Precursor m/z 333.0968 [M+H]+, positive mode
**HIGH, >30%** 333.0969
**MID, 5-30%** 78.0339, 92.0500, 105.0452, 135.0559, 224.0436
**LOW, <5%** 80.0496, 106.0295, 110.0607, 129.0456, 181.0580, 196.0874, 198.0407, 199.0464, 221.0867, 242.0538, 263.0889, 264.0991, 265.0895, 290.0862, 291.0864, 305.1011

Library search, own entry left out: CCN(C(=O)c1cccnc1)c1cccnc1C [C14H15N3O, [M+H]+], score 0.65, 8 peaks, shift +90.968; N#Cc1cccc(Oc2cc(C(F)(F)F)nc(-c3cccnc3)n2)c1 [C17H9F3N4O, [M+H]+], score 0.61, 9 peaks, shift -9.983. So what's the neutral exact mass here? 332.0885. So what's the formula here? C16H11F3N4O. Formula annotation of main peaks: 224.0436 C10H5F3N3+, 110.0607 C6H8NO+, 106.0295 C6H4NO+, 92.0500 C6H6N+, 78.0339 C5H4N+. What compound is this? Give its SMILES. Cc1ccc(Oc2cc(C(F)(F)F)nc(-c3cccnc3)n2)cn1. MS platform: Bruker timsTOF Pro 2. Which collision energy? 20/40/60 eV combined. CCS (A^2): 179.3.
